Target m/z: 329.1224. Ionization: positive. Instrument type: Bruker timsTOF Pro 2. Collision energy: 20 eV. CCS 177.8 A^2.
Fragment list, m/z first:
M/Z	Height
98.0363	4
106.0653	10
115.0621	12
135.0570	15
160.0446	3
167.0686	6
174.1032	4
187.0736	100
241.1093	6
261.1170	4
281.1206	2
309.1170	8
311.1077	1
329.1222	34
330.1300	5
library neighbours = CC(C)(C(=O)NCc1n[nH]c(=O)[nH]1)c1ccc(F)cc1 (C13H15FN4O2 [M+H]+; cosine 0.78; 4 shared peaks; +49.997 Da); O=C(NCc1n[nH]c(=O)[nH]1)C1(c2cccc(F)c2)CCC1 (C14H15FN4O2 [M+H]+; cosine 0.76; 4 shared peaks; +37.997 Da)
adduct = [M+H]+
neutral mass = 328.1147
formula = C14H15F3N4O2
fragments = 309.1170 C14H15F2N4O2+, 187.0736 C10H10F3+, 115.0621 C3H7N4O+
neutral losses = FH (hydrogen fluoride) to 309.1170
smiles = C(F)(F)(F)c1cccc(C(C)(C)C(=O)NCc2n[nH]c(=O)[nH]2)c1
